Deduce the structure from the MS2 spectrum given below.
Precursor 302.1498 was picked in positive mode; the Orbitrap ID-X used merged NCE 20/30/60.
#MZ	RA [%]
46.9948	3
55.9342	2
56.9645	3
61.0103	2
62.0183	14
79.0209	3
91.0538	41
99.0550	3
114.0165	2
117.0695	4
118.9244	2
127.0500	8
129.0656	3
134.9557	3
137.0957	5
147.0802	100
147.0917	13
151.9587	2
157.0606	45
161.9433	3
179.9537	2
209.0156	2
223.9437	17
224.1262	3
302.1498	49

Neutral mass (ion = [M+H]+): 302.1498 - 1.0073 = 301.1425 Da.
How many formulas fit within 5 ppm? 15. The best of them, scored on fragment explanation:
C16H19N3O3 -0.4 ppm, 78%
C11H20ClN7O +2.4 ppm, 59%
C10H20N7O2P +3.0 ppm, 63%
C13H20FN3O4 -4.2 ppm, 78%
C9H16FN9O2 +4.7 ppm, 63%
Tie-break: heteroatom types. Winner C16H19N3O3 (-0.4 ppm, RDBE 9); runner-up C13H20FN3O4 needs more element kinds.
With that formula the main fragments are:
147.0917 C9H11N2+, loss of C7H9NO3
147.0802 C10H11O+, loss of C6H9N3O2
127.0500 C5H7N2O2+, loss of C11H13NO
117.0695 C9H9+, loss of C7H11N3O3
91.0538 C7H7+, loss of C9H13N3O3; benzyl/tropylium
Likely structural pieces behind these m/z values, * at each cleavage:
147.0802 *C(=O)c1ccc(CCC)cc1
117.0695 *c1ccc(CCC)cc1
91.0538 *Cc1ccc(*)cc1
Conclusion: 3-[1-(4-propylbenzoyl)azetidin-3-yl]imidazolidine-2,4-dione, C16H19N3O3, CCCc1ccc(C(=O)N2CC(N3C(=O)CNC3=O)C2)cc1.
